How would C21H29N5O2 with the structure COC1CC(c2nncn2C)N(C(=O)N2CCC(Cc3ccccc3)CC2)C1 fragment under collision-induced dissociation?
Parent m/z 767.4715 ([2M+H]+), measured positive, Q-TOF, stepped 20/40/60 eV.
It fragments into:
above 30% of base peak: 202.1236 [C13H16NO+] 384.2404 [C21H30N5O2+]. 5-30%: 209.1043 [C9H13N4O2+] 285.1715 301.1916 [C18H25N2O2+].
